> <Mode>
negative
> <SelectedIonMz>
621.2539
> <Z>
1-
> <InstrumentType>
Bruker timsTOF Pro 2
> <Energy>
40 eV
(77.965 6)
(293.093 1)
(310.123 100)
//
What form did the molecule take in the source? [2M-H]-. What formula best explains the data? C14H21N3O3S. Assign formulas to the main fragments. 310.123 C14H20N3O3S-, 77.965 NO2S-. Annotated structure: CCC(CC)C(=O)Nc1ccc2c(c1)N(S(N)(=O)=O)CC2.
